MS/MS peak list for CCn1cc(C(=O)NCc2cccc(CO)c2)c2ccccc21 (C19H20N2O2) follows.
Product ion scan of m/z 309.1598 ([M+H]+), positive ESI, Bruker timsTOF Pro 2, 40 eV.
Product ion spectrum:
77.039 [13] C6H5+
91.054 [13] C7H7+
105.070 [9] C8H9+
121.065 [72] C8H9O+
144.045 [13] C9H6NO+
146.060 [15] C9H8NO+
172.076 [100] C11H10NO+
218.097 [9]
CCS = 178.9
